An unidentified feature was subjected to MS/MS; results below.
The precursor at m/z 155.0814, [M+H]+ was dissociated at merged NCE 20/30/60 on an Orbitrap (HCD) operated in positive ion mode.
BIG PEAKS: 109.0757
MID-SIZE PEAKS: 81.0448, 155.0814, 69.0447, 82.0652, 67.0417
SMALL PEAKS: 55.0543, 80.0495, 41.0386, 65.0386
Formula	C7H10N2O2
Smiles	CC(C)(C(=O)O)c1cnc[nH]1
